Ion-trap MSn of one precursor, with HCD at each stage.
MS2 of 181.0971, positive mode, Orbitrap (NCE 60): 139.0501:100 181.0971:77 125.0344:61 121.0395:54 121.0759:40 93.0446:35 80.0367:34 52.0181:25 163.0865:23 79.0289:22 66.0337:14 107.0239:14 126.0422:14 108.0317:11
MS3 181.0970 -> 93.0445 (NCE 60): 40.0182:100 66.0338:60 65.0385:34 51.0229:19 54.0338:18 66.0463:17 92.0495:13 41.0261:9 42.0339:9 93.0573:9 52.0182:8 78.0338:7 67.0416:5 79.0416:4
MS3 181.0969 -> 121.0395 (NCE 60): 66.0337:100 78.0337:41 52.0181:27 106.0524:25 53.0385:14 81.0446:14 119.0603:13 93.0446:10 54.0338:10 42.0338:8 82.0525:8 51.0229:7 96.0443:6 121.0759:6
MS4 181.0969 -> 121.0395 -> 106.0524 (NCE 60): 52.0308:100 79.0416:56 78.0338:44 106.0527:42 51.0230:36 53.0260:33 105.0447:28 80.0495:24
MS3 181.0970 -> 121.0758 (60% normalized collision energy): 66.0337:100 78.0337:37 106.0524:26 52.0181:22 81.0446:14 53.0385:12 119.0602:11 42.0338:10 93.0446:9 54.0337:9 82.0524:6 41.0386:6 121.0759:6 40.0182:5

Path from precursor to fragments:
C9H13N2O2+ -(C4H8O2)-> C5H5N2+
C9H13N2O2+ -(C3H8O)-> C6H5N2O+
C9H13N2O2+ -(C2H4O2)-> C7H9N2+
Q: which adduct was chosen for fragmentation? [M+H]+
Determine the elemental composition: C9H12N2O2
Proposed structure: C1CC(C)Cn2cc(C(=O)O)nc21
